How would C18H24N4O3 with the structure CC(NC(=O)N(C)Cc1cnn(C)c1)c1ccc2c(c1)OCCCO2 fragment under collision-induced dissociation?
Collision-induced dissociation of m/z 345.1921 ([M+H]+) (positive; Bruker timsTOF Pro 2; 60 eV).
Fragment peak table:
strong (>30%): 91.054 [C7H7+] 95.061 [C5H7N2+] 119.049 [C8H7O+]
medium (5-30%): 83.060 [C4H7N2+] 107.049 [C7H7O+] 137.060 [C8H9O2+] 149.060 [C9H9O2+] 177.091 [C11H13O2+]
weak (<5%): 65.039 [C5H5+] 77.039 [C6H5+] 79.054 [C6H7+] 121.064 [C8H9O+] 131.085 [C10H11+]
Ion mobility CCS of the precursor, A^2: 173.1
